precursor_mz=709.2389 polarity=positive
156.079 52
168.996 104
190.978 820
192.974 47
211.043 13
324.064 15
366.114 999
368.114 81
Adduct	[2M+Na]+
Formula	C19H21NO3S
Fragments	366.114 C19H21NNaO3S+; 190.978 C7H4NaO3S+; 168.996 C7H5O3S+
Groups	amide; sulfone; benzene ring
Smiles	O=S(=O)(c1ccccc1C(=O)N1CC(C)c2ccccc21)C(C)C
Instrument	Bruker timsTOF Pro 2
Collision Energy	60 eV
Ccs	255.9
